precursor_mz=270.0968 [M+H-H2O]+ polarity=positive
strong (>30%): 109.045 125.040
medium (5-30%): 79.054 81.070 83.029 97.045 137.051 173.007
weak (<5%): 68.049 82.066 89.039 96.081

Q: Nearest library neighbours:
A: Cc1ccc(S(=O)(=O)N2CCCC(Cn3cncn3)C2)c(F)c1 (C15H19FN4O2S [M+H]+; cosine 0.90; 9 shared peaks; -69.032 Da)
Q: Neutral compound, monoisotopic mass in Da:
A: 287.0991
Q: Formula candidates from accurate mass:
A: C13H16ClF2N3 (0.0 ppm), C7H18ClN5O5 (+1.5 ppm), C13H18FNO3S (+3.3 ppm), C13H21NO2S2 (-4.5 ppm), C10H16F3NO5 (+7.1 ppm); 28 CHNOPSFCl formulas within 10 ppm
Q: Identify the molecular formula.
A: C13H18FNO3S
Q: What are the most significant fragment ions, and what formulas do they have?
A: 173.007 C7H6FO2S+; 137.051 C4H11NO2S+; 109.045 C7H6F+; 81.070 C6H9+; 79.054 C6H7+
Q: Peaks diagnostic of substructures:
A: 109.045 = fluorobenzyl
Q: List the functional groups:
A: sulfonamide; benzene ring; aryl fluoride
Q: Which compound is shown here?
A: 2-fluoro-4-methyl-N-[2-(oxolan-2-yl)ethyl]benzene-1-sulfonamide
Q: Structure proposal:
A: Cc1ccc(S(=O)(=O)NCCC2CCCO2)c(F)c1
Q: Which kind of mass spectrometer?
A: Bruker timsTOF Pro 2
Q: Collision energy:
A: 40 eV
Q: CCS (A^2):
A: 151.9
